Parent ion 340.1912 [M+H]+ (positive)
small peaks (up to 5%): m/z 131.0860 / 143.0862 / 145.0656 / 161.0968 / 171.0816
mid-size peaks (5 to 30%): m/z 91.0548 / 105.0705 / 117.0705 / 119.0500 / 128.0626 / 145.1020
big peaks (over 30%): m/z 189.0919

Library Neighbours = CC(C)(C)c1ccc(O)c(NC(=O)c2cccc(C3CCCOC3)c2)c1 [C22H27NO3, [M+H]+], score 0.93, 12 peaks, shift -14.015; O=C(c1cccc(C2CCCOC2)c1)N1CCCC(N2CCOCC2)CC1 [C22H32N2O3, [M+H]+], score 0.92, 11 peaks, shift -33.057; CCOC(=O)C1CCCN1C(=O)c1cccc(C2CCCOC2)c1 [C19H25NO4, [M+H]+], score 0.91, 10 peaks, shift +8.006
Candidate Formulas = C21H25NO3 (+1.4 ppm), C16H26ClN5O (+3.9 ppm), C11H23F6N5 (-5.4 ppm); 33 CHNOPSFCl formulas within 10 ppm
Formula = C21H25NO3
Fragments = 189.0919 C12H13O2+, 145.1020 C11H13+, 119.0500 C8H7O+, 117.0705 C9H9+, 91.0548 C7H7+
Name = N-[2-hydroxy-5-(propan-2-yl)phenyl]-3-(oxan-3-yl)benzamide
Smiles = C(=O)(Nc1cc(C(C)C)ccc1O)c1cccc(C2CCCOC2)c1
Instrument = Bruker timsTOF Pro 2
Collision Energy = 40 eV
Ccs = 189.9
